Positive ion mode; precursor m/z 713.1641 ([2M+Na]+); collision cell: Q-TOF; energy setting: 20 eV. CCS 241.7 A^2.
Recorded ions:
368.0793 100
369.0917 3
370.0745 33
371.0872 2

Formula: C17H16ClN3O3
